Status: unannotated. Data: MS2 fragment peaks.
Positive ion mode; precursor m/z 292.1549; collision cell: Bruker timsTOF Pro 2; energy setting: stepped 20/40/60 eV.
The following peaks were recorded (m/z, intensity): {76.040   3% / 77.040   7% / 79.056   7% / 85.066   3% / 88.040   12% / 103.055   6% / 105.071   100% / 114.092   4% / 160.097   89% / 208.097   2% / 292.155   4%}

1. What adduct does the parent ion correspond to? [M+H]+
2. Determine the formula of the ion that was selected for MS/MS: C16H22NO4+
3. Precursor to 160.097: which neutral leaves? C9H8O
4. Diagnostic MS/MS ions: 77.040 = phenyl
5. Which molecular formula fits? C16H21NO4
6. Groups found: carboxylic acid, amide, benzene ring
7. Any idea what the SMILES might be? O1CCC(N(CC(=O)O)C(=O)Cc2cccc(C)c2)CC1
